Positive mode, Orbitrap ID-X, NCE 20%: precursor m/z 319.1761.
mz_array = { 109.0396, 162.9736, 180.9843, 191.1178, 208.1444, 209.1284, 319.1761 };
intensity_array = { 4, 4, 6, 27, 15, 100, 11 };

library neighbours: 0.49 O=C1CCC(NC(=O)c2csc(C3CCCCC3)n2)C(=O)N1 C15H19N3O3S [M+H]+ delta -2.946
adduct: [M+H]+
formula: C16H22N4O3
precursor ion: C16H23N4O3+
groups: amide; imide; pyrazole
smiles: Cc1cc(C(=O)NC2CCC(=O)NC2=O)nn1C1CCCCC1
